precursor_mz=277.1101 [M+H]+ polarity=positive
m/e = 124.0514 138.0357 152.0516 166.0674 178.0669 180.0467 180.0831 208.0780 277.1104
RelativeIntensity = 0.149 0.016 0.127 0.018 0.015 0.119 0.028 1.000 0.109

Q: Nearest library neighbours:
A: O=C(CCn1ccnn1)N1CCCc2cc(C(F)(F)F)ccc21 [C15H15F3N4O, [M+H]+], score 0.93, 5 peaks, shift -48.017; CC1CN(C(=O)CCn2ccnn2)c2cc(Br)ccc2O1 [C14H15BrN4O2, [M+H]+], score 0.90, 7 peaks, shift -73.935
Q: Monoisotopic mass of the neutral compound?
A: 276.1023
Q: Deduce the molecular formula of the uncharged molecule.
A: C13H13FN4O2
Q: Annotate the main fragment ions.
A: 208.0780 C11H11FNO2+, 180.0467 C9H7FNO2+, 152.0516 C8H7FNO+
Q: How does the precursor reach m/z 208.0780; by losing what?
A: C2H3N3
Q: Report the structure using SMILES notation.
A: O=C(CCn1ccnn1)N1CCOc2cccc(F)c21
Q: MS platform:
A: Bruker timsTOF Pro 2
Q: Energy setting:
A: 20 eV
Q: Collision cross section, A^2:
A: 162.7
